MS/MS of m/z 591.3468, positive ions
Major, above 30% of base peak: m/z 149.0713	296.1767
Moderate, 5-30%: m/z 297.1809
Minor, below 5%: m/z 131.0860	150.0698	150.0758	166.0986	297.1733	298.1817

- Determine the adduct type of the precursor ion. [2M+H]+
- What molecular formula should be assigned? C18H21N3O
- What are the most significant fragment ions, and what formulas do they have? 296.1767 C18H22N3O+; 149.0713 C8H9N2O+
- Annotation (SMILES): N(Cc1ccc(C)nc1)C(=O)NC1(C)Cc2ccccc2C1
- MS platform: Bruker timsTOF Pro 2
- Which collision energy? stepped 20/40/60 eV
